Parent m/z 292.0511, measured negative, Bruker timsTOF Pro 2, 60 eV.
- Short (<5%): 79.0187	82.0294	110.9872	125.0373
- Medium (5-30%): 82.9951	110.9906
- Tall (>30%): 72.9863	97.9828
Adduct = [M-H]-
Neutral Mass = 293.0583
Formula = C11H11N5O3S
Fragments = 125.0373 C5H5N2O2-, 97.9828 C2N3S-
Groups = amide, urea, furan
Smiles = NC(=O)C1(NC(=O)Nc2nnc(-c3ccco3)s2)CC1
